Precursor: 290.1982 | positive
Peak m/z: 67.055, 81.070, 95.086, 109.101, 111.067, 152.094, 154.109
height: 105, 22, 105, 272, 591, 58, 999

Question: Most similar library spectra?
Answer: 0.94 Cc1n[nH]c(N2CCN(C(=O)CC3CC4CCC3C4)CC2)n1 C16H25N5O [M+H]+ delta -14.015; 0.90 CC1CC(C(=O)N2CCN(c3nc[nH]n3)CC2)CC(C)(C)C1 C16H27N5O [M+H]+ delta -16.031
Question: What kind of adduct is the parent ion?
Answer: [M+H]+
Question: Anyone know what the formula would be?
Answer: C15H23N5O
Question: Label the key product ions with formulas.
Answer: 154.109 C6H12N5+; 111.067 C4H7N4+; 109.101 C8H13+
Question: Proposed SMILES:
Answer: O=C(CC1CC2CCC1C2)N1CCN(c2nc[nH]n2)CC1
Question: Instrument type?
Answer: Bruker timsTOF Pro 2
Question: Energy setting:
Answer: 40 eV
Question: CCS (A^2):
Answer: 173.1
